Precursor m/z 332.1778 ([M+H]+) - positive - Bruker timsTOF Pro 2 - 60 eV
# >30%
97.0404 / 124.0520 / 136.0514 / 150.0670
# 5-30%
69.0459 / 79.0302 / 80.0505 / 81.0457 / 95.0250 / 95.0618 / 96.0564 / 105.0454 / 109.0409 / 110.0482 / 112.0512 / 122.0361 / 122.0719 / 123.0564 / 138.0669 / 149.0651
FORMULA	C18H22FN3O2
SMILES	CC(C)Oc1nccnc1N1CCC(Oc2ccc(F)cc2)CC1
NAME	2-[4-(4-fluorophenoxy)piperidin-1-yl]-3-(propan-2-yloxy)pyrazine
